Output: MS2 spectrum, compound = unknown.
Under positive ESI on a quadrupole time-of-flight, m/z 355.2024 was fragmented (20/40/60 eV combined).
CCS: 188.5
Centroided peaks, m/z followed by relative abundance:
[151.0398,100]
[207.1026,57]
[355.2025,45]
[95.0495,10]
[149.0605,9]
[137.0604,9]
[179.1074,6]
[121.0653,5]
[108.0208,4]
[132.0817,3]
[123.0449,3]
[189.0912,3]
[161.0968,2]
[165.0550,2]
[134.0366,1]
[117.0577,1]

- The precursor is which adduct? [M+H]+
- Precursor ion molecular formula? C21H27N2O3+
- Fragment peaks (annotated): 207.1026 C12H15O3+; 151.0398 C8H7O3+; 95.0495 C6H7O+
- Loss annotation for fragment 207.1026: C9H12N2
- What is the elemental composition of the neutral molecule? C21H26N2O3
- Ring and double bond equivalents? 10
- Exam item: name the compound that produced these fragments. 4-methoxy-2-(2-methylpropoxy)-N-{[1-(pyridin-2-yl)cyclopropyl]methyl}benzamide
- What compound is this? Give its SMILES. COc1ccc(C(=O)NCC2(c3ccccn3)CC2)c(OCC(C)C)c1
